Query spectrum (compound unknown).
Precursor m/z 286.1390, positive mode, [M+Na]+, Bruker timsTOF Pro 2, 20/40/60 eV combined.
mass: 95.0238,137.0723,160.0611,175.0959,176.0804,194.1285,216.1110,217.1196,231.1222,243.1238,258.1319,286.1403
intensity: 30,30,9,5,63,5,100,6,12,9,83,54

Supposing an [M+Na]+ ion, M works out to 286.1390 - 22.9892 = 263.1498 Da.
Considering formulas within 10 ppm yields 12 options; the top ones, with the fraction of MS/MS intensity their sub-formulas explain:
C13H20F3NO +0.3 ppm, 63%
C11H17N7O +1.2 ppm, 100%
C8H18FN7O2 -3.1 ppm, 92%
C9H22N5O2P -5.1 ppm, 92%
C15H21NO3 -9.0 ppm, 57%
C11H17N7O accounts for the largest share of fragment intensity and is selected (+1.2 ppm, RDBE 7).
Diagnostic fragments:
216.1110 C10H15N3NaO+, loss of CH2N4
194.1285 C10H16N3O+, loss of CHN4Na
176.0804 C7H11N3NaO+, loss of C4H6N4
137.0723 C7H9N2O+, loss of C4H8N5Na
95.0238 C4H3N2O+, loss of C7H14N5Na
It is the C11H17N7O compound drawn as CC(C)n1ccc(C(=O)NC(C)(C)c2nnn[nH]2)n1.
